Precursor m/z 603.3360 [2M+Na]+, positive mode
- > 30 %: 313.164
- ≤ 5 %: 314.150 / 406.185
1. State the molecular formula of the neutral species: C15H22N4O2
2. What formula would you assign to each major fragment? 313.164 C15H22N4NaO2+
3. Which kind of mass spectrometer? Bruker timsTOF Pro 2
4. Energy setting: 40 eV
5. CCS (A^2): 245.6
